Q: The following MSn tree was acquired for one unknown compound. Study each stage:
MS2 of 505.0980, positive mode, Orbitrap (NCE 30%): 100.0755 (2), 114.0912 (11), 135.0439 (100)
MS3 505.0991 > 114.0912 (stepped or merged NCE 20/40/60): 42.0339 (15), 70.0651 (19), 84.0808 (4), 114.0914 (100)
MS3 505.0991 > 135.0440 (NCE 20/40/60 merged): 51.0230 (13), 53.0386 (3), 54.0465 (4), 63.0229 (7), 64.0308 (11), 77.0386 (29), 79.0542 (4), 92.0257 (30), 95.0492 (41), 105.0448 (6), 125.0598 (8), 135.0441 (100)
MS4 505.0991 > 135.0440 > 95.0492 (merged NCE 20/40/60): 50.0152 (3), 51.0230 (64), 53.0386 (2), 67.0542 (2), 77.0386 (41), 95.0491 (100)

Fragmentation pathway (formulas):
C23H26IN2O3+ -(C17H14INO2)-> C6H12NO+
C23H26IN2O3+ -(C15H19IN2O)-> C8H7O2+ -(C2O)-> C6H7O+
adduct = [M+H]+
formula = C23H25IN2O3
smiles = COc1ccc(C(=O)c2c(C)n(CCN3CCOCC3)c3cc(I)ccc23)cc1
